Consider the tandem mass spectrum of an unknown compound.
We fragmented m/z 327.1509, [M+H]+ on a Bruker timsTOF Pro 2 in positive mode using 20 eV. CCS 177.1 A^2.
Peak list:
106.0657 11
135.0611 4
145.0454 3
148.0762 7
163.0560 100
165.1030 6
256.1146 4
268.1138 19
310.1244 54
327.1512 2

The [M+H]+ assignment implies a neutral mass of 327.1509 - 1.0073 = 326.1436 Da.
Elemental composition C19H19FN2O2 (+1.7 ppm, RDBE 11), picked from 42 formulas within 10 ppm.
Top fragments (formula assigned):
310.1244 C19H17FNO2+, loss of ammonia (H3N)
268.1138 C17H15FNO+, loss of C2H5NO
256.1146 C16H15FNO+, loss of C3H5NO
163.0560 C10H8FO+, loss of C9H12N2O
148.0762 C9H10NO+, loss of C10H10FNO
145.0454 C10H6F+, loss of C9H14N2O2
135.0611 C9H8F+, loss of C10H12N2O2
Fragment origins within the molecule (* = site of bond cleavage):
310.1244 *C(=O)CCN(C(=O)C1CC1c1cccc(F)c1)c1ccccc1
268.1138 *CN(C(=O)C1CC1c1cccc(F)c1)c1ccccc1
256.1146 *N(C(=O)C1CC1c1cccc(F)c1)c1ccccc1
163.0560 *C(=O)C1CC1c1cccc(F)c1
Compound: 3-{1-[2-(3-fluorophenyl)cyclopropyl]-N-phenylformamido}propanamide. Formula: C19H19FN2O2. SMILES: NC(=O)CCN(C(=O)C1CC1c1cccc(F)c1)c1ccccc1.
